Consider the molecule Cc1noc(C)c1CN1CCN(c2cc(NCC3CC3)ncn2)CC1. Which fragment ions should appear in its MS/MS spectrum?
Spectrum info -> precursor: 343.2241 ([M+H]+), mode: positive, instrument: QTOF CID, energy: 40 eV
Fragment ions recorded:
strong (>30%): 110.0604 [C6H8NO+] 180.1250 [C8H14N5+] 191.1294 [C10H15N4+] 234.1716 [C12H20N5+]
medium (5-30%): 68.0502 [C4H6N+] 123.0674 [C5H7N4+] 135.0668 [C6H7N4+] 137.0825 [C6H9N4+] 149.0850 163.1010 165.1139 [C8H13N4+] 177.1117 205.1431 [C11H17N4+] 232.1564 [C12H18N5+] 343.2246 [C18H27N6O+]
CCS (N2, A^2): 196.1
